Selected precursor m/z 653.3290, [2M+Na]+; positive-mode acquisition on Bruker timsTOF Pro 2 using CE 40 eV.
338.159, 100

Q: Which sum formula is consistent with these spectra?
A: C16H21N5O2
